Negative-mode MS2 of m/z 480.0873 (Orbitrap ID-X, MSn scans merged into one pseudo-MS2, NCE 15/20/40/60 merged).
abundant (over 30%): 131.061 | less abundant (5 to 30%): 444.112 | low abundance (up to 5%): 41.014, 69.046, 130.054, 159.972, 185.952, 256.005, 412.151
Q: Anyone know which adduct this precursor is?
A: [M+Cl]-
Q: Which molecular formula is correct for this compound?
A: C20H21Cl2N7O
Q: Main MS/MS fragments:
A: 444.112 C20H20Cl2N7O-
Q: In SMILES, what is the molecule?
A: n1nc(CN2CCN(C(=O)Nc3ccc(Cl)c(Cl)c3)CC2)n(-c2ccc(C)cc2)n1
